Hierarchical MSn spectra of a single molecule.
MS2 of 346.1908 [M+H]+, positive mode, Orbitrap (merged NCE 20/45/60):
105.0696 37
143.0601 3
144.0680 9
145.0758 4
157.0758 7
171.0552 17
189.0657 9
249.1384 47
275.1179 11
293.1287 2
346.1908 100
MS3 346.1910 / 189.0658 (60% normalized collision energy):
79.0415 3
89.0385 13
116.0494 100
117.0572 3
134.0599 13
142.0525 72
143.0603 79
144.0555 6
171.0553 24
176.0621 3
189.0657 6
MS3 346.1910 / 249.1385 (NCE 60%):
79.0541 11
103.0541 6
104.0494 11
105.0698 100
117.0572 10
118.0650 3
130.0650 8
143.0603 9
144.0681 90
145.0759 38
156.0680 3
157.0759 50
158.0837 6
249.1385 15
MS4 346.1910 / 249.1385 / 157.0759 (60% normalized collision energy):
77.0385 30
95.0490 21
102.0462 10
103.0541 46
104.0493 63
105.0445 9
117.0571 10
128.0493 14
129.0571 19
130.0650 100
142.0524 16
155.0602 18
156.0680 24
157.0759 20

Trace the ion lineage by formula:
C22H24N3O+, minus C5H7NO gives C17H17N2+, minus C7H8 gives C10H9N2+
Assigned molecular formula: C22H23N3O. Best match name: N-(CYCLOPROPYLMETHYL)-1-[(2-METHYLPHENYL)METHYL]-4-(PYRIDIN-4-YL)-1H-PYRROLE-2-CARBOXAMIDE. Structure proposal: Cc1ccccc1Cn1cc(-c2ccncc2)cc1C(=O)NCC1CC1.
